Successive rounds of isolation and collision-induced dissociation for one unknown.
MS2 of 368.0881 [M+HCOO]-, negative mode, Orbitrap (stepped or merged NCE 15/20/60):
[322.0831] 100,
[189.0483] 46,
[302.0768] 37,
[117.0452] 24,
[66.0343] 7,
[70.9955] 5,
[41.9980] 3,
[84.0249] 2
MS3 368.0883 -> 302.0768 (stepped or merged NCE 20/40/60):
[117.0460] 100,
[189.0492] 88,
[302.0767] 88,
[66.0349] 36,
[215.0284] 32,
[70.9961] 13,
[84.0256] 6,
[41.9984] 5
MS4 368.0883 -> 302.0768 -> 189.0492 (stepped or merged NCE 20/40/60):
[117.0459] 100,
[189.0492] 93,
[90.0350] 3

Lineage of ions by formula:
C16H16F2N3O3S- -(CH3FO2)-> C15H13FN3OS- -(C5H4FNO)-> C10H9N2S-
{"formula": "C15H15F2N3OS", "smiles": "Cc1csc(-c2ccc(NC(=O)N3CCC(F)(F)C3)cc2)n1"}
